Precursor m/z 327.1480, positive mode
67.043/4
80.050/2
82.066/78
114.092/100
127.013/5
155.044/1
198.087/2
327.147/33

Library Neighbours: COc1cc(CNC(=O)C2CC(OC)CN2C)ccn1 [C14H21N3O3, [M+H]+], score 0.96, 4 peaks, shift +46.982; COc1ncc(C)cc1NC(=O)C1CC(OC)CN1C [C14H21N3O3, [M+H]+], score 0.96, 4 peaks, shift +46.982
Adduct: [M+H]+
Candidate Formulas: C15H15FN8 (+1.1 ppm), C16H23ClN2O3 (+3.1 ppm), C15H23N2O4P (+3.6 ppm); 44 CHNOPSFCl formulas within 10 ppm
Formula: C16H23ClN2O3
Smiles: COc1ccc(CCNC(=O)C2CC(OC)CN2C)c(Cl)c1
Name: (2S,4S)-N-[2-(2-chloro-4-methoxyphenyl)ethyl]-4-methoxy-1-methylpyrrolidine-2-carboxamide
Instrument: Bruker timsTOF Pro 2
Collision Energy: 20/40/60 eV combined
Ccs: 173.1
